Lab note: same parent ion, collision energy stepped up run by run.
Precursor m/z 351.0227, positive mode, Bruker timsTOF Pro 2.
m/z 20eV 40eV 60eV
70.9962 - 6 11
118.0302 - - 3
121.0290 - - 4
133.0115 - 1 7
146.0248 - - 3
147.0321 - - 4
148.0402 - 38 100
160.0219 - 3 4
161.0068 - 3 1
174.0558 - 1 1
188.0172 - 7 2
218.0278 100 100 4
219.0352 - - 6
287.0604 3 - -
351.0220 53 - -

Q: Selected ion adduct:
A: [M+H]+
Q: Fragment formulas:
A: 218.0278 C11H8NO2S+
Q: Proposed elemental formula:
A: C13H10N4O4S2
Q: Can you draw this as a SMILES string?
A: O=S(=O)(Cc1csc(-c2ccc3c(c2)OCO3)n1)c1nnc[nH]1
